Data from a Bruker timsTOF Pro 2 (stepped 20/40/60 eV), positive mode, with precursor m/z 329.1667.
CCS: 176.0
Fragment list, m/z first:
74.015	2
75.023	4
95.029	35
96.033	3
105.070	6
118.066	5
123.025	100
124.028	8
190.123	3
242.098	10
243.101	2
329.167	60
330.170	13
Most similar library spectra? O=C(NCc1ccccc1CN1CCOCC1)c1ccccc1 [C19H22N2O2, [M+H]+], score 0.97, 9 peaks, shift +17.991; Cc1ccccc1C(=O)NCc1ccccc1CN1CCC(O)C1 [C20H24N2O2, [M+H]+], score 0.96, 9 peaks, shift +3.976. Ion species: [M+H]+. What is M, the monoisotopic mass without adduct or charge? 328.1587. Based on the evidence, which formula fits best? C19H21FN2O2. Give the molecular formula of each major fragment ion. 242.098 C15H13FNO+; 123.025 C7H4FO+; 118.066 C8H8N+; 105.070 C8H9+; 95.029 C6H4F+; 75.023 C6H3+. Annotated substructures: amide, tertiary amine, benzene ring, morpholine, aryl fluoride. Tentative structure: O=C(NCc1ccccc1CN1CCOCC1)c1ccc(F)cc1.
